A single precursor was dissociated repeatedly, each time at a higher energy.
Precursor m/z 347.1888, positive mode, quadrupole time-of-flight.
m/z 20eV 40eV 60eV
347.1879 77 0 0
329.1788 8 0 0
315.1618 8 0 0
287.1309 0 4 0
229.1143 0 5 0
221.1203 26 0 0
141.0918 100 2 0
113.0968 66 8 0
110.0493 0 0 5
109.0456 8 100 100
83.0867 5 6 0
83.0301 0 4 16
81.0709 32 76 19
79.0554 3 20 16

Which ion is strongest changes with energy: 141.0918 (C8H13O2+) at the low end, 109.0456 (C7H6F+) at the high end.
Question: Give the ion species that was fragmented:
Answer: [M+H]+
Question: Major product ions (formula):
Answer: 141.0918 C8H13O2+, 113.0968 C7H13O+, 109.0456 C7H6F+, 81.0709 C6H9+
Question: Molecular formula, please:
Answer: C18H23FN4O2
Question: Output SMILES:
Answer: COCCC1(C(=O)Nc2nnn(Cc3ccccc3F)c2C)CCC1
